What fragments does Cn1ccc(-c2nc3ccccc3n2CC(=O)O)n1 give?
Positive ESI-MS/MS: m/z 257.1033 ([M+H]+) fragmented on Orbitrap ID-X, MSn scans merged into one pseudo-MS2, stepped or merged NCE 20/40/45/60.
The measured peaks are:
Minor (below 5%): 155.0607	213.1138
Intermediate (5-30%): 169.0764	198.0905	211.0983	168.0686	129.0450
Dominant (above 30% of base peak): 257.1033
